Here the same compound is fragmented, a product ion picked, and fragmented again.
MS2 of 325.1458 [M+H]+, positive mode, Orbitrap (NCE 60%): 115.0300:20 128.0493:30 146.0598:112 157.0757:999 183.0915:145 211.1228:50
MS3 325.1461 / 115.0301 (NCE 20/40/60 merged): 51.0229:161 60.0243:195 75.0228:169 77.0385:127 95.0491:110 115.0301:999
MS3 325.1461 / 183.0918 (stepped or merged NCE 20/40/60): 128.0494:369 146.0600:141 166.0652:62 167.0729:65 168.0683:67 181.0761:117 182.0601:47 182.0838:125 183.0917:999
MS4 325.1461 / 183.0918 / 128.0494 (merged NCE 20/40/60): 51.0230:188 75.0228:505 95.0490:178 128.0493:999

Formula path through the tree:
C18H18FN4O+, minus C14H14N2 gives C4H4FN2O+
C18H18FN4O+, minus C6H7FN2O gives C12H11N2+, minus C3H5N gives C9H6N+
Write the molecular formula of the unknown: C18H17FN4O
Identify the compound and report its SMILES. Fc1cnc(OC2CCN(c3ccc4ccccc4n3)CC2)nc1
